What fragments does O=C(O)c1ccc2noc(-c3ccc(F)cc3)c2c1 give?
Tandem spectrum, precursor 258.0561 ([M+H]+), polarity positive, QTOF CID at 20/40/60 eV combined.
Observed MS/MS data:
m/z       Abund     ion
214.067   1.00      C13H9FNO+
185.065   0.87      C12H8FN+
258.056   0.77      C14H9FNO3+
184.057   0.55      C12H7FN+
157.046   0.37
213.059   0.27      C13H8FNO+
212.052   0.21      C13H7FNO+
240.046   0.19      C14H7FNO2+
